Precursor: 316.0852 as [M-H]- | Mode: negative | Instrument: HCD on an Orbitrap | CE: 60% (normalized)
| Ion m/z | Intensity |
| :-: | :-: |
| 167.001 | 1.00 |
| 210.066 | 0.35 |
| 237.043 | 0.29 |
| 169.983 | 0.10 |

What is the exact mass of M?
317.0931
Formula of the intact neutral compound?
C16H16ClN3O2
Interpreted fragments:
237.043 C11H10ClN2O2-
Predicted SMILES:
CCCC(=O)Nc1ccc(Cl)c(NC(=O)c2ccncc2)c1
